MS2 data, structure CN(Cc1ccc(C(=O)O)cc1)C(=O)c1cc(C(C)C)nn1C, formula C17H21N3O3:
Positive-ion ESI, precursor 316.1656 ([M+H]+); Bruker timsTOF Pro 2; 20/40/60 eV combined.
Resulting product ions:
ProductMz: 77.039 107.050 109.040 123.092 135.045 146.061 151.087 180.114 256.108 274.118 298.155 316.167
Relative intensity: 8 54 3 3 60 10 5 4 4 2 10 100
assignment: [C6H5+] [C7H7O+] [C5H5N2O+] [C7H11N2+] [C8H7O2+] [C9H8NO+] [C8H11N2O+] [C9H14N3O+] [C14H14N3O2+] [C14H16N3O3+] [C17H20N3O2+] [C17H22N3O3+]
Collision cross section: 179.8
